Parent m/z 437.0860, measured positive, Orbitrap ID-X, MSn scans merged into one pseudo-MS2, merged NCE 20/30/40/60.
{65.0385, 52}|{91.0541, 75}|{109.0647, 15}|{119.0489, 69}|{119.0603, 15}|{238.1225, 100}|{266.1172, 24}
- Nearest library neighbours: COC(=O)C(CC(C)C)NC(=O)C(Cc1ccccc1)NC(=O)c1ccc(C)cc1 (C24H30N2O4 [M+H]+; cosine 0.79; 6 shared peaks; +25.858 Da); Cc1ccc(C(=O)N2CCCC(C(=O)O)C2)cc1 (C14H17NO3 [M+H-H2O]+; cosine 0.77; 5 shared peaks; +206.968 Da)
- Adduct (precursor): [M+H]+
- Write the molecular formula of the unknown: C23H21BrN2O2
- What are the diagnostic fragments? 91.0541 = benzyl/tropylium
- 2D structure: Cc1ccc(C(=O)NC(Cc2ccccc2)C(=O)Nc2ccc(Br)cc2)cc1
